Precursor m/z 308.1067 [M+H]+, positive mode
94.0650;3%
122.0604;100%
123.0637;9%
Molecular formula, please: C14H17N3O3S
Which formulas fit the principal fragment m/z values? 122.0604 C7H8NO+, 94.0650 C6H8N+
Which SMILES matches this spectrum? Cc1nc(C(C)NC(=O)c2ccn(C)c2C)sc1C(=O)O
Instrument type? Bruker timsTOF Pro 2
Collision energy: stepped 20/40/60 eV
Collision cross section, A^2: 170.7
